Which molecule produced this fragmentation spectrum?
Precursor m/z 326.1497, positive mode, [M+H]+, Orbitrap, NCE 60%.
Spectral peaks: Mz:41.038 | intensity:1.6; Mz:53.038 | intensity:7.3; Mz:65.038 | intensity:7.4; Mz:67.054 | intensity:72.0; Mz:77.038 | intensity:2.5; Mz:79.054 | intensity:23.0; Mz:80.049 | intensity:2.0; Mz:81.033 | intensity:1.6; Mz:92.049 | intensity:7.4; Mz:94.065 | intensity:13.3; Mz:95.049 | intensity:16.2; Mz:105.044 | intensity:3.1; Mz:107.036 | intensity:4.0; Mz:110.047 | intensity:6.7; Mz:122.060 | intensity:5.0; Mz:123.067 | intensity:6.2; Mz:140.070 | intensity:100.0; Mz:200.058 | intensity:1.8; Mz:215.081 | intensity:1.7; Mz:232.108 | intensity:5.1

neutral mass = 325.1426
precursor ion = C18H20N3O3+
fragments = 95.049 C6H7O+, 94.065 C6H8N+, 92.049 C6H6N+, 79.054 C6H7+, 67.054 C5H7+
formula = C18H19N3O3
rdbe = 11
groups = amide; methoxy; pyridine
smiles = COc1cccc(Cn2cccc(NC(=O)C3CC=CC3)c2=O)n1
